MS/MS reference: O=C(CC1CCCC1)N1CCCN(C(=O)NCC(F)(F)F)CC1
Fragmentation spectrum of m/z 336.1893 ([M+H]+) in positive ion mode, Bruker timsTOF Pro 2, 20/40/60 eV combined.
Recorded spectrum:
- [73.0763]=28
- [83.0859]=158
- [84.0831]=45
- [99.0555]=48
- [99.0920]=50
- [101.1078]=999
- [111.0808]=31
- [127.0871]=378
- [211.1807]=98
- [226.1167]=207
- [237.1601]=59
- [336.1901]=310
